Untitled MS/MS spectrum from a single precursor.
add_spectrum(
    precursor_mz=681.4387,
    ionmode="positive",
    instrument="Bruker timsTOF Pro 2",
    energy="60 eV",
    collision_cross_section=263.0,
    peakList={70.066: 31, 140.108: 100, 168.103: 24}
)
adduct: [2M+H]+
formula: C21H28N2O2
smiles: CCCC(=O)N1CCCC1C(=O)N1CC2(CCCC2)c2ccccc21
